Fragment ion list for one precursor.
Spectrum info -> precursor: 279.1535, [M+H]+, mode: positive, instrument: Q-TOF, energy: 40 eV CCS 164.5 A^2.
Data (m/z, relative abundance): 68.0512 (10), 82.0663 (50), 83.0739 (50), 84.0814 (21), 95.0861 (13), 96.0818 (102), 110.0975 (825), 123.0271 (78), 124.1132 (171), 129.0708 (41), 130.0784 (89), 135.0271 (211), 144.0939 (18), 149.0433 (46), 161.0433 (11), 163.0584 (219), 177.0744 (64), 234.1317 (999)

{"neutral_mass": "278.1453", "fragments": "234.1317 C14H20NS+; 163.0584 C10H11S+; 110.0975 C7H12N+", "neutral_losses": "CH3NO (formamide (or NH3 + CO)) to 234.1317", "formula": "C15H22N2OS", "smiles": "CCC(C(N)=O)N1CCC(CSc2ccccc2)C1"}
